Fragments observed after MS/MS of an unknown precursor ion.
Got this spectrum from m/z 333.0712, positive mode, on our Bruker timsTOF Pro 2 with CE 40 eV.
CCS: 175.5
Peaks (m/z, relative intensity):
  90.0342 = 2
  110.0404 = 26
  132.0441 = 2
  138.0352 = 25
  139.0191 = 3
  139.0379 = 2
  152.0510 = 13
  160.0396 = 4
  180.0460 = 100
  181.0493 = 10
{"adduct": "[M+H-NH3]+", "neutral_mass": "349.0896", "precursor_ion": "C16H14FN2O3S+", "fragments": "180.0460 C9H7FNO2+, 160.0396 C9H6NO2+, 152.0510 C8H7FNO+, 138.0352 C7H5FNO+, 110.0404 C6H5FN+", "formula": "C16H16FN3O3S", "rdbe": "10", "groups": "amide; benzene ring; thiophene; aryl fluoride", "name": "2-(3-acetamido-4-fluorobenzamido)-4,5-dimethylthiophene-3-carboxamide", "smiles": "CC(=O)Nc1cc(C(=O)Nc2sc(C)c(C)c2C(N)=O)ccc1F"}
